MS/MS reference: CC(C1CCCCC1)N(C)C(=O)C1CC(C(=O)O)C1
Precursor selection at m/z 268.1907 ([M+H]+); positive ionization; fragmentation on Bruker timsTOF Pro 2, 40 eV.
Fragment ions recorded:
+++ 30-100%: 112.077 [C6H10NO+] / 140.072 [C7H10NO2+]. ++ 5-30%: 69.071 [C5H9+] / 84.082 [C5H10N+]. + 0-5%: 81.035 [C5H5O+] / 94.066 [C6H8N+] / 99.045 [C5H7O2+] / 111.118 [C8H15+].
Ion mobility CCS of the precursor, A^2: 166.0
